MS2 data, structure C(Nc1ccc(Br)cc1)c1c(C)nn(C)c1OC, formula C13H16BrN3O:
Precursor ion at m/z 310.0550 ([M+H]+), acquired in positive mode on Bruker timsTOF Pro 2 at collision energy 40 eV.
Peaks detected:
M (5-30%) at m/z 183.9767,127.0872,112.0635,98.0608,111.0926,105.0581.
S (>30%) at m/z 124.0638,139.0873.
